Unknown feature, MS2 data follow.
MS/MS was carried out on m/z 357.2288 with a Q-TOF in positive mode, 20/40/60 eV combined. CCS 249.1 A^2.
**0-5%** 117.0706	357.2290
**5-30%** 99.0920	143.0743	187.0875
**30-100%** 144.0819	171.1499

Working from [M+H]+: M = 357.2288 - 1.0073 = 356.2215 Da.
Taking C20H28N4O2 from the 33 candidates at 10 ppm (+0.8 ppm error, RDBE 9).
Peak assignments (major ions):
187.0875 C11H11N2O+, loss of C9H18N2O
171.1499 C9H19N2O+, loss of C11H10N2O
144.0819 C10H10N+, loss of C10H19N3O2
143.0743 C10H9N+, loss of C10H20N3O2
99.0920 C5H11N2+, loss of C15H18N2O2
Substructures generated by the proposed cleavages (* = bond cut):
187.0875 *C(=O)NCCc1cc2ccccc2[nH]1
171.1499 *N1CCN(C2CCOCC2)CC1
144.0819 *CCc1cc2ccccc2[nH]1
143.0743 *CCc1cc2ccccc2[nH]1
It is N-[2-(1H-indol-2-yl)ethyl]-4-(oxan-4-yl)piperazine-1-carboxamide, C20H28N4O2; SMILES string O=C(NCCc1cc2ccccc2[nH]1)N1CCN(C2CCOCC2)CC1.
